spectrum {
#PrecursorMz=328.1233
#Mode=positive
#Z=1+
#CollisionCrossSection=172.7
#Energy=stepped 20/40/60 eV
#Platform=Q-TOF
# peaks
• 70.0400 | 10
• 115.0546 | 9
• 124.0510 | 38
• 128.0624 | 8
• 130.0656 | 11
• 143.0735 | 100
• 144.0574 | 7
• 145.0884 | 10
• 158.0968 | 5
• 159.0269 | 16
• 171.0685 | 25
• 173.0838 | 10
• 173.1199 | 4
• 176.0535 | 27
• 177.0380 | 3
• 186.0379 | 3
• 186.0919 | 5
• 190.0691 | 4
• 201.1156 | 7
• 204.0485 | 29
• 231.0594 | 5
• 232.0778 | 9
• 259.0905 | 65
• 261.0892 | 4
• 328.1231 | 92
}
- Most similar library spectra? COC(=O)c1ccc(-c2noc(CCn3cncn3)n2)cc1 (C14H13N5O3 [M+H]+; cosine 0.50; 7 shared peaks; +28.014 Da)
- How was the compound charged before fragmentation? [M+H]+
- Monoisotopic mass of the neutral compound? 327.1154
- Candidate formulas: C16H17N5OS (+2.0 ppm), C13H15F6N3 (-3.0 ppm), C18H18ClN3O (+6.7 ppm), C20H19ClFN (-9.1 ppm); 50 CHNOPSFCl formulas within 10 ppm
- Which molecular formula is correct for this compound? C16H17N5OS
- Precursor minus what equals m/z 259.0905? C2H3N3
- Compound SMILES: O=C(CCn1cncn1)Nc1nc2c3c(ccc2s1)CCCC3
